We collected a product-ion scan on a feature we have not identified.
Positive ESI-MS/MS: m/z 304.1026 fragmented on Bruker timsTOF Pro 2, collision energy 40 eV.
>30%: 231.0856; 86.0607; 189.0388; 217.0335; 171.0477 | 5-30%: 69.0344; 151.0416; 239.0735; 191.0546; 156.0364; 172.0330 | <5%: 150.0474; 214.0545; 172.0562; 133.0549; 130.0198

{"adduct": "[M+H]+", "formula": "C11H12F3N5O2", "smiles": "Cn1cc(-c2noc(C(C)(C)C(N)=O)n2)c(C(F)(F)F)n1"}
